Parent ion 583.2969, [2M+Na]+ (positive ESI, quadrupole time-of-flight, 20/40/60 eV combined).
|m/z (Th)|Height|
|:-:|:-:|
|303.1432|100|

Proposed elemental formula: C13H20N4O3.
